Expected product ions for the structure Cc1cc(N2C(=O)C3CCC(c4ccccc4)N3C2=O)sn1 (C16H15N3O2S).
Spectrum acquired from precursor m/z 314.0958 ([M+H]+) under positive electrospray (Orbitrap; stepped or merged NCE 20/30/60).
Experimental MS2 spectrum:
99.9847|7, 114.0242|5 [C4H6N2S+], 128.0617|5 [C10H8+], 129.0695|33 [C10H9+], 141.0113|100 [C5H5N2OS+], 146.0960|86 [C10H12N+], 197.0251|3 [C7H7N3O2S+], 314.0958|46 [C16H16N3O2S+]
